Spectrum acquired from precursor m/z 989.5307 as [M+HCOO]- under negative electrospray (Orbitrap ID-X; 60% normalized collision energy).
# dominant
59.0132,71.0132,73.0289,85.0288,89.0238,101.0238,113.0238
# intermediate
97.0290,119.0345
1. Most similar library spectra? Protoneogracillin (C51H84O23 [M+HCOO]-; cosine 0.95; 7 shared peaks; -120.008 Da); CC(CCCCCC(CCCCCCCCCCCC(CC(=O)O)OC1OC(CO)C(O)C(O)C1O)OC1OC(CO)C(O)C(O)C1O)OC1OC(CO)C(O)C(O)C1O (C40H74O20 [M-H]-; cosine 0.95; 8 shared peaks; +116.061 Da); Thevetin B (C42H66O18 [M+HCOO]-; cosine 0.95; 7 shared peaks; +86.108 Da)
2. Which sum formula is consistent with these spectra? C48H80O18
3. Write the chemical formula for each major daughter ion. 101.0238 C4H5O3-; 71.0132 C3H3O2-; 59.0132 C2H3O2-
4. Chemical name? Nepasaikosaponin k
5. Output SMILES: CC1OC(OC2C(COC3OC(CO)C(O)C(O)C3O)OC(OC3CCC4(C)C(CCC5(C)C4CC=C4C6CC(C)(C)CCC6(CO)C(O)CC45C)C3(C)CO)C(O)C2O)C(O)C(O)C1O
